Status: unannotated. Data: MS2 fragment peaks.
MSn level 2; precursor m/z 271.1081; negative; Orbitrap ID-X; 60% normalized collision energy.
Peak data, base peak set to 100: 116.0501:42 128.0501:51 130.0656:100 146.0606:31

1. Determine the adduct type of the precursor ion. [M-H]-
2. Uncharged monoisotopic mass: 272.1161
3. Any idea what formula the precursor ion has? C15H15N2O3-
4. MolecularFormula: C15H16N2O3
5. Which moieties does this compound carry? carboxylic acid, amide, benzene ring, indole, pyrrolidine
6. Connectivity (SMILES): O=C(O)c1cn(CC(=O)N2CCCC2)c2ccccc12
